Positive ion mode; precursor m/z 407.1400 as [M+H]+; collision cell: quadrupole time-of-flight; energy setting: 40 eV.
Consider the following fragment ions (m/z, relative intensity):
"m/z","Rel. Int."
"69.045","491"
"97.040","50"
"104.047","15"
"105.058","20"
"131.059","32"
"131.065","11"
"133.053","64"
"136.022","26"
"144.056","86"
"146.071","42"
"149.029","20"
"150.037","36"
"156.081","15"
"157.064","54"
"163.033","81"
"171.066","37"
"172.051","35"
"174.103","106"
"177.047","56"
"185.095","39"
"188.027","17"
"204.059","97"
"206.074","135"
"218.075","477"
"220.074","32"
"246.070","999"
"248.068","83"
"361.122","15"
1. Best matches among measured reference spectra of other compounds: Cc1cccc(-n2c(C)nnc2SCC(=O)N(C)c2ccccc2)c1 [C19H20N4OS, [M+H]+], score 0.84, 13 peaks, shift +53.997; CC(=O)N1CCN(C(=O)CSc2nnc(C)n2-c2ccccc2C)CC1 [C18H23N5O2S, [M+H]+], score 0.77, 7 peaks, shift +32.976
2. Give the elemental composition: C19H18N8OS
3. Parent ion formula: C19H19N8OS+
4. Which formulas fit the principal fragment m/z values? 246.070 C12H12N3OS+; 218.075 C11H12N3S+; 206.074 C10H12N3S+
5. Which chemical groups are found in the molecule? amide, thioether, benzene ring
6. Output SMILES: Cc1ccc(-n2c(C)nnc2SCC(=O)Nc2ccc(-n3cnnn3)cc2)cc1
